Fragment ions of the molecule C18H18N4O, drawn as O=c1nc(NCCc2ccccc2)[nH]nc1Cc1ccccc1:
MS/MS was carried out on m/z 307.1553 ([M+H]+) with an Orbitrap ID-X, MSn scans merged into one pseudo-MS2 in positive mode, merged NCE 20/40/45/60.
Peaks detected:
[105.070, 100.0%] [307.155, 92.7%] [51.023, 23.1%] [77.038, 22.1%] [103.054, 19.2%] [79.054, 17.8%] [95.049, 16.0%] [203.093, 2.9%] [91.054, 2.9%] [53.039, 2.3%]
